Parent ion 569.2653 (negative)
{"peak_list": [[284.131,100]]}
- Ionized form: [2M-H]-
- Formula: C17H19NO3
- Instrument: Bruker timsTOF Pro 2
- Which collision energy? 20 eV
- CCS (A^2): 242.6
